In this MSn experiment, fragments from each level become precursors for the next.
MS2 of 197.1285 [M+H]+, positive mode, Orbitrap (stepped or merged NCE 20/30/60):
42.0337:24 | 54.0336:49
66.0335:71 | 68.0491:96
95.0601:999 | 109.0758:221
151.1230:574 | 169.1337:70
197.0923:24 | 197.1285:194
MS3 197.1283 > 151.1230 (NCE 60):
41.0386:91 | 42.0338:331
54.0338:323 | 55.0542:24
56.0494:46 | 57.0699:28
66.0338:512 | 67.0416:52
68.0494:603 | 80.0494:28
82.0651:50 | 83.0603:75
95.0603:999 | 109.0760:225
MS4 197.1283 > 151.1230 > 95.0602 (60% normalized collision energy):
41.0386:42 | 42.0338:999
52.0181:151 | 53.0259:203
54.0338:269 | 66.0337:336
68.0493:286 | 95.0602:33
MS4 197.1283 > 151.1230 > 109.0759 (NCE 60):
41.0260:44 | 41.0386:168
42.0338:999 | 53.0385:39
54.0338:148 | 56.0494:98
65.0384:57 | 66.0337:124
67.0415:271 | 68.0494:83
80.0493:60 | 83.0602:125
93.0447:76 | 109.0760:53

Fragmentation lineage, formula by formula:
C10H17N2O2+ -(CH2O2)-> C9H15N2+ -(C4H8)-> C5H7N2+
C10H17N2O2+ -(CH2O2)-> C9H15N2+ -(C3H6)-> C6H9N2+
{"formula": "C10H16N2O2", "smiles": "CC(C)(C)Cc1cn[nH]c1CC(=O)O"}
